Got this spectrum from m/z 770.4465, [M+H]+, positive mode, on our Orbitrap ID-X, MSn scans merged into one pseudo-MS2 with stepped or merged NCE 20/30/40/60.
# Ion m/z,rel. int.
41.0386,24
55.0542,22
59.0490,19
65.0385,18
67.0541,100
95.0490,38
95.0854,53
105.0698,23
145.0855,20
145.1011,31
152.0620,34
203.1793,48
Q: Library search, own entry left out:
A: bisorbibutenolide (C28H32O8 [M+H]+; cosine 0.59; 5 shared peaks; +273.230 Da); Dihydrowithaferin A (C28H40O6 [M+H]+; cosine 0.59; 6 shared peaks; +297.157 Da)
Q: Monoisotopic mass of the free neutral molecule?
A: 769.4401
Q: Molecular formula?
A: C43H63NO11
Q: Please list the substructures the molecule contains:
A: lactone; alcohol; methoxy
Q: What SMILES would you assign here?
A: COC1CC(OC2C(C)=CCC3CC(CC4(CCC(C)C(C5CCCCC5)O4)O3)OC(=O)C3C=C(C)C(=NO)C4OCC(=CC=CC2C)C34O)OC(C)C1O
Q: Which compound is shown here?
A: selamectin
